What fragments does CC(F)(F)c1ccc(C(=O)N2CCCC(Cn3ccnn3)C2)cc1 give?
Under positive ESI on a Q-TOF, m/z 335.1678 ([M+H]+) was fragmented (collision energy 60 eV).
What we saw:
**Large, above 30% of base peak** 101.039	121.045	141.051	149.040	169.046
**Medium, 5-30%** 75.023	91.055	95.030	129.045	149.052	169.058
**Small, below 5%** 99.022
CCS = 180.9
